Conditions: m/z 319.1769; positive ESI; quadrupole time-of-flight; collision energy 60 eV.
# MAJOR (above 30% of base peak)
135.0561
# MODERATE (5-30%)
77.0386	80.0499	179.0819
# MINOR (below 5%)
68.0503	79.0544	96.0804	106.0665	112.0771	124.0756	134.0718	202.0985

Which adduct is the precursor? [M+H]+. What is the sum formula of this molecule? C16H22N4O3. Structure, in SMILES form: CCc1onc(C)c1CNC(=O)c1n[nH]c2c1CC(C)OC2C.
